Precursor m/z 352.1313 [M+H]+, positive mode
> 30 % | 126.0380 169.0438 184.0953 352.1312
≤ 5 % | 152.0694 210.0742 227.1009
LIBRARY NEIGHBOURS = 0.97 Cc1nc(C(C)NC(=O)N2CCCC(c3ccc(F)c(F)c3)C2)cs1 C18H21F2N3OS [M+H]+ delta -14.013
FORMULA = C14H20F3N3O2S
SMILES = COC1(C(F)(F)F)CCN(C(=O)NC(C)c2csc(C)n2)CC1
INSTRUMENT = Bruker timsTOF Pro 2
COLLISION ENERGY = 20 eV
CCS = 178.2
